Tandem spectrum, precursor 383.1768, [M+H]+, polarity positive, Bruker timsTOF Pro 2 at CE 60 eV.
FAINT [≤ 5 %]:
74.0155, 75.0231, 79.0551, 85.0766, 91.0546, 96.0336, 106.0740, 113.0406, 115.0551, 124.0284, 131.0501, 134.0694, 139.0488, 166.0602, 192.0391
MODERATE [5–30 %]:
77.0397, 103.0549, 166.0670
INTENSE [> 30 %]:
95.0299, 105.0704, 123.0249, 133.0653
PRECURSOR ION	C22H24FN2O3+
FORMULA	C22H23FN2O3
RDBE	12
SMILES	O=C(CC1CCOc2ccccc21)N1CCN(C(=O)c2cccc(F)c2)CC1
